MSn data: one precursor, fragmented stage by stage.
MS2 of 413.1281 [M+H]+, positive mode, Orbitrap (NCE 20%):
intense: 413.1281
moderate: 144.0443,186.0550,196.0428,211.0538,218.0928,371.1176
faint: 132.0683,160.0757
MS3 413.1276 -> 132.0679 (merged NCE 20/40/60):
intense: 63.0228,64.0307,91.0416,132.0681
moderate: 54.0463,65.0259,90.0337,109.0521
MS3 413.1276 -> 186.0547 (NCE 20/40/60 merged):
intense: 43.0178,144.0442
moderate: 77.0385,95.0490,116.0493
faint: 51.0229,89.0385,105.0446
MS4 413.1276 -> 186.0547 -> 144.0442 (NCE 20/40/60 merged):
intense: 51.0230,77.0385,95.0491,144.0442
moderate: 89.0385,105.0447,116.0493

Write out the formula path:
C20H21N4O4S+ -(C12H13N2O4S)-> C8H8N2+
C20H21N4O4S+ -(C9H13N3O2S)-> C11H8NO2+ -(C2H2O)-> C9H6NO+
Question: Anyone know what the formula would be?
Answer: C20H20N4O4S
Question: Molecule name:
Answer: N-(4-{N-[(5-methyl-3-phenyl-4-isoxazolyl)carbonyl]ethanehydrazonoyl}phenyl)methanesulfonamide
Question: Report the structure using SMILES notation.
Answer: CC(=NNC(=O)c1c(-c2ccccc2)noc1C)c1ccc(NS(C)(=O)=O)cc1
